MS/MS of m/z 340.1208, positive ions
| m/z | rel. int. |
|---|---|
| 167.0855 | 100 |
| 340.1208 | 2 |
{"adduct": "[M+H]+", "neutral_mass": "339.1138", "formula": "C19H18ClN3O", "smiles": "Cc1c(Cl)c(C(=O)NC(c2ccccc2)c2ccccc2)nn1C", "instrument": "Orbitrap ID-X", "collision_energy": "NCE 15"}
